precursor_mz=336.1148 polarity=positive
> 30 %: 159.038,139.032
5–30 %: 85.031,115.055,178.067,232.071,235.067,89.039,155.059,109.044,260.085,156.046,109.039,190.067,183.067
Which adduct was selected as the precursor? [M+H]+. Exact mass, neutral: 335.1081. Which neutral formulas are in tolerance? C11H16ClF2N7O (+0.7 ppm), C13H22ClN3O3S (+1.4 ppm), C16H15F2N3O3 (-1.9 ppm), C12H11F2N9O (+6.2 ppm); 69 CHNOPSFCl formulas within 10 ppm. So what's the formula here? C16H15F2N3O3. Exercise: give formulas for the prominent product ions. 235.067 C12H9F2N2O+; 159.038 C6H5F2N2O+; 109.039 C5H5N2O+; 89.039 C7H5+. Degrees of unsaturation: 10. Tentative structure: Cn1ncc(C(=O)Nc2ccc(C3CC3C(=O)O)cc2)c1C(F)F. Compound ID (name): rac-(1R,2R)-2-{4-[5-(difluoromethyl)-1-methyl-1H-pyrazole-4-amido]phenyl}cyclopropane-1-carboxylic acid. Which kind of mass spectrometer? Bruker timsTOF Pro 2. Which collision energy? 60 eV. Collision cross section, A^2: 181.6.
